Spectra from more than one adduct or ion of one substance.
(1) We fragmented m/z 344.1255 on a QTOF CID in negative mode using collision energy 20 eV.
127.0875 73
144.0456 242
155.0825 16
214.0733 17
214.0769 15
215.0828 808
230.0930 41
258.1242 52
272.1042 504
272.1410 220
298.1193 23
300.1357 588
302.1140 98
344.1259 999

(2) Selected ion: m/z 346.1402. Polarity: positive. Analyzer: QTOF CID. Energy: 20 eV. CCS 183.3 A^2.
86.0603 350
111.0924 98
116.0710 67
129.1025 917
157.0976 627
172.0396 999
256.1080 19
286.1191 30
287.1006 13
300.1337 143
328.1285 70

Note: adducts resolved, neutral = 345.1328 from 344.1255 as [M-H]-, 345.1329 from 346.1402 as [M+H]+.
formula	C17H19N3O5
fragments	from the [M+H]+ precursor, 300.1337 C16H18N3O3+; 172.0396 C10H6NO2+; 157.0976 C7H13N2O2+; 129.1025 C6H13N2O+; 86.0603 C4H8NO+
smiles	c1cc(-c2cnco2)ccc1C(=O)N(CCNC(C)=O)C(C)C(=O)O
